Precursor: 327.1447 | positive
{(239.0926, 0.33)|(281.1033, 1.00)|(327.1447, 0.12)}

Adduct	[M+H]+
Neutral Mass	326.1379
Formula	C17H18N4O3
Fragments	281.1033 C15H13N4O2+; 239.0926 C13H11N4O+
Neutral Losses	C2H6O (ethanol) to 281.1033
Groups	ester, benzene ring, pyrimidine
Smiles	CCOC(=O)CCc1c(C)nc2nc(-c3ccccc3)[nH]n2c1=O
Instrument	Orbitrap ID-X
Collision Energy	20% (normalized)
